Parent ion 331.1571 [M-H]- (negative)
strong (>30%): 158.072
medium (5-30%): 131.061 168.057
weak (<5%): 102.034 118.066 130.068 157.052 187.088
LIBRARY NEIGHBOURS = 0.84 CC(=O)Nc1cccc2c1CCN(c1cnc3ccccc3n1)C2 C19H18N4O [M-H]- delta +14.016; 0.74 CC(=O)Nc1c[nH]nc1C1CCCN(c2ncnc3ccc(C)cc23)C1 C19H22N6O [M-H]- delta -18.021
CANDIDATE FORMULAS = C20H20N4O (+2.0 ppm), C11H26ClFN4O4 (+5.2 ppm), C14H25ClN4O3 (+8.6 ppm); 42 CHNOPSFCl formulas within 10 ppm
FORMULA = C20H20N4O
FRAGMENTS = 168.057 C10H6N3-; 158.072 C9H8N3-; 131.061 C8H7N2-
GROUPS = amide; benzene ring
SMILES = CC(=O)Nc1cccc2c1CCN(c1nc3ccccc3nc1C)C2
INSTRUMENT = Bruker timsTOF Pro 2
COLLISION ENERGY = 40 eV
CCS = 188.9
